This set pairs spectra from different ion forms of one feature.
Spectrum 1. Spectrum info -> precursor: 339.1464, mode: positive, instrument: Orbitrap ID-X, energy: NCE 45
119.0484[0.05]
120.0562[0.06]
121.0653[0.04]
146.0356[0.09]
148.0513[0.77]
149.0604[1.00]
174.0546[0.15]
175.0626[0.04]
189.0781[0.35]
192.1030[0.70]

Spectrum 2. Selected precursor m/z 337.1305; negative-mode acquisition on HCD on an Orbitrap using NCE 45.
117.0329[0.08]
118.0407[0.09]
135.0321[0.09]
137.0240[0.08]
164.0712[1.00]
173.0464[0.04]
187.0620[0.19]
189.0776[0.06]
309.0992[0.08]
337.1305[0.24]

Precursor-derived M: 338.1391 from 339.1464 as [M+H]+; 338.1378 from 337.1305 as [M-H]-.
- Which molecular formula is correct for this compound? C18H18N4O3
- Product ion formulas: from the [M+H]+ precursor, 192.1030 C11H14NO2+, 189.0781 C9H9N4O+, 149.0604 C9H9O2+, 148.0513 C7H6N3O+, 146.0356 C7H4N3O+
- Structure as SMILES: c1(CN(CC)C(=O)c2cnc3nc[nH]c3c2)ccc2c(c1)OCCO2
